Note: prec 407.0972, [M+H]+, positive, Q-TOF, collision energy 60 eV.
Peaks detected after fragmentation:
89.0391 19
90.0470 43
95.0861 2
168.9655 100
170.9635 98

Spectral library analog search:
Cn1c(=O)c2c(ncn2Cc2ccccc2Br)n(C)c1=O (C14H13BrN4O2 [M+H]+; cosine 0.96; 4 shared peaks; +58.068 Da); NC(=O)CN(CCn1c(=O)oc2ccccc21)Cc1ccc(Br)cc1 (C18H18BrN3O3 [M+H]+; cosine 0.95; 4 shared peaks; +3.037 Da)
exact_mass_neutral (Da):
406.0892
Which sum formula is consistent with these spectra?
C19H23BrN2O3
Annotated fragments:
168.9655 C7H6Br+, 90.0470 C7H6+, 89.0391 C7H5+
Which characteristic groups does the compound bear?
amide; imide; benzene ring; aryl bromide
2D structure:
C1(=O)N(CC(=O)N(C)Cc2ccc(Br)cc2)C(=O)CC12CCCCC2
Annotated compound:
N-[(4-bromophenyl)methyl]-2-{1,3-dioxo-2-azaspiro[4.5]decan-2-yl}-N-methylacetamide
